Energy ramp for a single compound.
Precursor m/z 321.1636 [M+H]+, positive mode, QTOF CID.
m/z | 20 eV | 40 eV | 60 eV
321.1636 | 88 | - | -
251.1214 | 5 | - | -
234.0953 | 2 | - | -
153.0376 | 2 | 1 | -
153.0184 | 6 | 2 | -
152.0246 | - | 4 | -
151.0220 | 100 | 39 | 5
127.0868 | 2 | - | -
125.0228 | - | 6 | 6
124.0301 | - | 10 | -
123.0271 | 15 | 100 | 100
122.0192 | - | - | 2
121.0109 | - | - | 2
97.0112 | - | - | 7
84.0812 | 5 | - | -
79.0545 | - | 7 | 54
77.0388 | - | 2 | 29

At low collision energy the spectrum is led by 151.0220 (C8H7OS+); at high energy, 123.0271 (C7H7S+) takes over.
Product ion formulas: 151.0220 C8H7OS+; 123.0271 C7H7S+. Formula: C17H24N2O2S. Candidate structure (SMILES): CC(C)C(=O)NC1CCN(C(=O)c2sccc2C2CC2)CC1.
